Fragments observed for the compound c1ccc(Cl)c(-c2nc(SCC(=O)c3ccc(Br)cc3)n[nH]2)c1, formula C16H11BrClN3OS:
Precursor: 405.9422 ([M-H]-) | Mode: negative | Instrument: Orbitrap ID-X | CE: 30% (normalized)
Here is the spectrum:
41.9979 4
57.9750 9
78.9181 3 Br-
178.0163 41 C8H5ClN3-
180.9744 20
208.9804 100
212.9366 2 C8H6BrS-
214.9156 2
372.9603 3
405.9400 10 C16H10BrClN3OS-
